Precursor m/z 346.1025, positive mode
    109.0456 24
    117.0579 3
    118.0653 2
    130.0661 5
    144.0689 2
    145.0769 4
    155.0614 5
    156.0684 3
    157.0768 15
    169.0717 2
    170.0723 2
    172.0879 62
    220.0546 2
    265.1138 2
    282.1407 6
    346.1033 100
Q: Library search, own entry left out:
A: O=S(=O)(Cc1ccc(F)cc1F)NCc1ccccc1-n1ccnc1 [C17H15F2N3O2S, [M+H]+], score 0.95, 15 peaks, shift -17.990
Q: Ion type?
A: [M+H]+
Q: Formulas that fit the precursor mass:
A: C17H16FN3O2S (+1.4 ppm), C10H19ClF2N5O2P (+5.6 ppm), C22H16ClNO (+9.2 ppm), C9H17F2N5O5S (+9.8 ppm); 83 CHNOPSFCl formulas within 10 ppm
Q: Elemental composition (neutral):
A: C17H16FN3O2S
Q: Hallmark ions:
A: 109.0456 = fluorobenzyl
Q: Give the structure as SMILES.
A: O=S(=O)(Cc1ccccc1F)NCc1ccccc1-n1ccnc1
Q: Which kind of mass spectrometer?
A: Bruker timsTOF Pro 2
Q: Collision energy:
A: stepped 20/40/60 eV
Q: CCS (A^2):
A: 173.3
